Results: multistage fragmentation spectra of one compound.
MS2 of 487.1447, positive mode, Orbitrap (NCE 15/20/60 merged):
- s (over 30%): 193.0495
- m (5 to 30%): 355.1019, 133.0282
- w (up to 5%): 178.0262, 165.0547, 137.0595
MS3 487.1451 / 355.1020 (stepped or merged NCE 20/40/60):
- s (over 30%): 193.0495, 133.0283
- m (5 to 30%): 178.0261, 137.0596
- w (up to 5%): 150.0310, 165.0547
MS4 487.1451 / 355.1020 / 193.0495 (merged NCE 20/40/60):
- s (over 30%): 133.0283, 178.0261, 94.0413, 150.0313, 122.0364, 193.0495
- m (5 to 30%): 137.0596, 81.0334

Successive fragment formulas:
C21H27O13+, minus C5H8O4 gives C16H19O9+, minus C6H10O5 gives C10H9O4+
1. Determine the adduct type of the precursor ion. [M+H]+
2. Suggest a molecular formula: C21H26O13
3. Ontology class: Coumarins and derivatives
4. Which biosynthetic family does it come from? Shikimates and Phenylpropanoids; Coumarins
5. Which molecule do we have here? Fabiatrin
6. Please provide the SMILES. COc1cc2ccc(=O)oc2cc1OC1OC(COC2OCC(O)C(O)C2O)C(O)C(O)C1O
